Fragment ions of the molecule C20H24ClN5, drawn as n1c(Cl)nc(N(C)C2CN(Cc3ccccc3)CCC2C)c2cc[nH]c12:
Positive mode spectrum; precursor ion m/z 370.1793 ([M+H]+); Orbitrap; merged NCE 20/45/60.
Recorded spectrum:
91.0538 928 C7H7+
119.0488 204
188.1432 342 C13H18N+
207.0431 56 C9H8ClN4+
243.1477 44 C13H17N5+
370.1789 999 C20H25ClN5+
